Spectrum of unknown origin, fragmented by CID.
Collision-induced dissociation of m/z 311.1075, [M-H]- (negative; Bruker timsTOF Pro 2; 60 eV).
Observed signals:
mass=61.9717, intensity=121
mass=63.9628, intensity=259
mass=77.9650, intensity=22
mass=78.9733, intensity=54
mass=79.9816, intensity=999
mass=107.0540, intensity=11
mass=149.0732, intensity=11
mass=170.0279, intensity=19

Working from [M-H]-: M = 311.1075 + 1.0073 = 312.1148 Da.
Candidates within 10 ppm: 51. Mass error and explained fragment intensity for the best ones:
C14H20N2O4S +1.3 ppm, 100%
C11H21FN2O5S -2.4 ppm, 100%
C9H21ClN6O2S +4.0 ppm, 100%
C8H21N6O3PS +4.6 ppm, 100%
C13H23F2O2PS +7.5 ppm, 97%
Rather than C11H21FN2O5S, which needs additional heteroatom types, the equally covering C14H20N2O4S is selected (+1.3 ppm, RDBE 6).
Assigned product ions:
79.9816 H2NO2S-, loss of C14H17NO2
78.9733 HNO2S-, loss of C14H18NO2
63.9628 O2S-, loss of C14H19N2O2
61.9717 NOS-, loss of C14H19NO3
Suggested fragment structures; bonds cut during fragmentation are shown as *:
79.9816 *S(N)(=O)=O
78.9733 *S(N)(=O)=O
Compound: Cc1ccc(S(N)(=O)=O)c(C(=O)NC2CCCOCC2)c1; Formula: C14H20N2O4S
